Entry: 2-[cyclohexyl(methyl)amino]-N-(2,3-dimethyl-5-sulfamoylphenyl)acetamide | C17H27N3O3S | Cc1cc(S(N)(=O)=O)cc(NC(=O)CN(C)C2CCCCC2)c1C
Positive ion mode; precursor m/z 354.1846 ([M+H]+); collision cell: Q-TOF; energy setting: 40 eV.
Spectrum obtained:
#Ion m/z | rel. int.
126.1281 | 100
190.1105 | 40
83.0856 | 35
176.0951 | 15
181.0798 | 13
161.1082 | 12
163.1234 | 11
148.1003 | 10
220.0664 | 9
136.0760 | 8
201.0691 | 7
189.1019 | 6
147.0919 | 6
272.1074 | 6
207.0601 | 6
120.0811 | 4
Collision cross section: 188.2
